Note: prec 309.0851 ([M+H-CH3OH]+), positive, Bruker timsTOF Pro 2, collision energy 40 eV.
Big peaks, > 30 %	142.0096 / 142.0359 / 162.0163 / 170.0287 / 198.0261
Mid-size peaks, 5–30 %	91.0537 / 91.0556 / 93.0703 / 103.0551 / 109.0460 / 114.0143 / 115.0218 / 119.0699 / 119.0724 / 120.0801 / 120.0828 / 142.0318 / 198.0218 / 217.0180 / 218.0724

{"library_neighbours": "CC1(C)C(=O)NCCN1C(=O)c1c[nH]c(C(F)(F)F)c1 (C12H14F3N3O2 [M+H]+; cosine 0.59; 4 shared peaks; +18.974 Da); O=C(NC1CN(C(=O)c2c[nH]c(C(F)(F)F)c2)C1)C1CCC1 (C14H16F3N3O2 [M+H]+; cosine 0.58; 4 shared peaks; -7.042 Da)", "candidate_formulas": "C19H17FN2OS (-1.5 ppm), C16H15F3N2O3 (+1.7 ppm), C13H16F4N2O4 (-1.7 ppm), C12H21ClF4O4 (-7.1 ppm), C9H20F4N4OS2 (+7.6 ppm); 87 CHNOPSFCl formulas within 10 ppm", "formula": "C16H15F3N2O3", "smiles": "COCc1ccc(CNC(=O)c2ccc(C(F)(F)F)c(=O)[nH]2)cc1", "name": "N-{[4-(methoxymethyl)phenyl]methyl}-6-oxo-5-(trifluoromethyl)-1,6-dihydropyridine-2-carboxamide"}
